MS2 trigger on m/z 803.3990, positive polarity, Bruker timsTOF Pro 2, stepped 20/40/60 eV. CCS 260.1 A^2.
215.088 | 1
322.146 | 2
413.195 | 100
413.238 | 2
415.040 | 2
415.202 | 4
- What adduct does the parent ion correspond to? [2M+Na]+
- Write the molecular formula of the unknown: C23H26N4O2
